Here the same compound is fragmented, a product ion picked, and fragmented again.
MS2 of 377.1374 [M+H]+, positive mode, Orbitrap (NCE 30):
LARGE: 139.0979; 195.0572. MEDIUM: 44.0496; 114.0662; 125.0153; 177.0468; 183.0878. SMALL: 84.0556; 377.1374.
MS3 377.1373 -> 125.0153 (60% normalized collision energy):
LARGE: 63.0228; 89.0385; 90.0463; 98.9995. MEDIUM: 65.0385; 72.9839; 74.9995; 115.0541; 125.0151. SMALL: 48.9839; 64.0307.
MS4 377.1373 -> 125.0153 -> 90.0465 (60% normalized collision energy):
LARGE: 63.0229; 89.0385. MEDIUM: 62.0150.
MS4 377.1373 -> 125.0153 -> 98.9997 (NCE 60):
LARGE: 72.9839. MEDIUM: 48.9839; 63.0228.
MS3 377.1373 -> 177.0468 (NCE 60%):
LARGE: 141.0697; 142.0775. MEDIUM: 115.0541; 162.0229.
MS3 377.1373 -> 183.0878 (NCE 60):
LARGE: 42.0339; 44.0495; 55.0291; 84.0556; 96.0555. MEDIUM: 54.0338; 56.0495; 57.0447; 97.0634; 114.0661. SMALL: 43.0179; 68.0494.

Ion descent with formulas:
C18H22ClN4O3+ -(C11H16N4O3)-> C7H6Cl+ -(Cl)-> C7H6+
C18H22ClN4O3+ -(C11H16N4O3)-> C7H6Cl+ -(C2H2)-> C5H4Cl+
C18H22ClN4O3+ -(C7H12N4O3)-> C11H10Cl+
C18H22ClN4O3+ -(C11H11ClO)-> C7H11N4O2+
Chemical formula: C18H21ClN4O3
Write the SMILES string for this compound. Cc1nnc2n1CC(C(=O)O)N(C(=O)CC(C)Cc1ccc(Cl)cc1)C2
